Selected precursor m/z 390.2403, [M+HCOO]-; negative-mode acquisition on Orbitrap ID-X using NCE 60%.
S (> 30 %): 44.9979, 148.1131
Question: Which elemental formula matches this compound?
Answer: C20H31N3O2
Question: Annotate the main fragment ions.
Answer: 148.1131 C10H14N-
Question: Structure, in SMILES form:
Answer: CC(C)(C)c1ccc(NC(=O)NCC2(N3CCOCC3)CCC2)cc1
